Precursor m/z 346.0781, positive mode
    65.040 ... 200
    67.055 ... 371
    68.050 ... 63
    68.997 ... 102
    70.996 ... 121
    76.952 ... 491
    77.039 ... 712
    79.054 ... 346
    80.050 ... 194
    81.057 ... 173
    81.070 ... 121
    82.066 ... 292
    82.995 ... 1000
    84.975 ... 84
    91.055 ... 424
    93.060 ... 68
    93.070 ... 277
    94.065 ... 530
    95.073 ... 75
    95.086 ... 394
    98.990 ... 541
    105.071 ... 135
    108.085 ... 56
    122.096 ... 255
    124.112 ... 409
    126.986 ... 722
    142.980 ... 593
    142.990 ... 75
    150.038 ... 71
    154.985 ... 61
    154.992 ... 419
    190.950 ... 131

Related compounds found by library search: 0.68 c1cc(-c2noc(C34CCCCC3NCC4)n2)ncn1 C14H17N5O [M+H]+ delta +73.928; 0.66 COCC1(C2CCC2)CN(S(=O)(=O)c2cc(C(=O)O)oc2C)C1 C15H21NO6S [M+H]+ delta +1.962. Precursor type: [M+H]+. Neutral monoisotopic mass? 345.0705. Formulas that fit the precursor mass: C14H19NO5S2 (+1.0 ppm), C20H9F2N3O (-1.6 ppm), C9H11F4N5O5 (+3.5 ppm), C11H16Cl2F3N5 (-7.7 ppm); 92 CHNOPSFCl formulas within 10 ppm. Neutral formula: C14H19NO5S2. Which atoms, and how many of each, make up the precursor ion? C14H20NO5S2+. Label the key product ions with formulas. 142.980 C5H3O3S+, 126.986 C5H3O2S+, 124.112 C8H14N+, 98.990 C4H3OS+, 94.065 C6H8N+, 91.055 C7H7+, 82.995 C4H3S+, 77.039 C6H5+. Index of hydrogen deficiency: 6. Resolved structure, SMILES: COCC1(C2CCC2)CN(S(=O)(=O)c2csc(C(=O)O)c2)C1. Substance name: 4-{[3-cyclobutyl-3-(methoxymethyl)azetidin-1-yl]sulfonyl}thiophene-2-carboxylic acid. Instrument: Bruker timsTOF Pro 2. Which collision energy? 60 eV. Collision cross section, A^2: 175.7.
